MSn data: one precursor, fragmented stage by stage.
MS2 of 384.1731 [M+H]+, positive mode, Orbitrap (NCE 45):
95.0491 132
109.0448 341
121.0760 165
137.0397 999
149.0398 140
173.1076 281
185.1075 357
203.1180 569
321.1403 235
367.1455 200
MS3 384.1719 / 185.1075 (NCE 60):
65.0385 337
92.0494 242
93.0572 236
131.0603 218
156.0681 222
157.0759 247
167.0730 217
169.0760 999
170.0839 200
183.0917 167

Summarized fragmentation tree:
C21H23FN3O3+, minus C9H10FNO3 gives C12H13N2+
{"formula": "C21H22FN3O3", "smiles": "NC(=O)C1CCN(c2ccccc2NC(=O)C2Cc3cc(F)ccc3O2)CC1"}
